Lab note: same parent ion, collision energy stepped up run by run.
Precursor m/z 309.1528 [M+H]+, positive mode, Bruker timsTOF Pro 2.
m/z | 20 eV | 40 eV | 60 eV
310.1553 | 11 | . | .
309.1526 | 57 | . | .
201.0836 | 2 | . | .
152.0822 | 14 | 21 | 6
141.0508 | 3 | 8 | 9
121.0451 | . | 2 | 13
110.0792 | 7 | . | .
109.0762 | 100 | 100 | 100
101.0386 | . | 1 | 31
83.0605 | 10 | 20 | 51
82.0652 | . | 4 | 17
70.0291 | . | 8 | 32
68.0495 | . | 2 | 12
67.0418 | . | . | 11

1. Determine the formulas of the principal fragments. 152.0822 C7H10N3O+, 121.0451 C8H6F+, 109.0762 C6H9N2+, 101.0386 C8H5+, 83.0605 C4H7N2+, 70.0291 C3H4NO+
2. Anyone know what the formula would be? C15H18F2N4O
3. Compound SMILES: CC(NC(=O)NC(C)c1ccc(F)cc1F)c1cnn(C)c1
4. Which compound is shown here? 1-[1-(2,4-difluorophenyl)ethyl]-3-[1-(1-methyl-1H-pyrazol-4-yl)ethyl]urea
